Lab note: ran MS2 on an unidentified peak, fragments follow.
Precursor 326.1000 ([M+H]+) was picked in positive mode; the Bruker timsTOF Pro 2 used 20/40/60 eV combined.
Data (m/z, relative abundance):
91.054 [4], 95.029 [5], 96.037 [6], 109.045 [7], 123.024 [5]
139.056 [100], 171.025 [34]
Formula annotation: C16H14F3NO3
What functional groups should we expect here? amide, methoxy, benzene ring, aryl fluoride
Predicted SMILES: COc1ccc(CNC(=O)c2ccccc2OC(F)F)c(F)c1
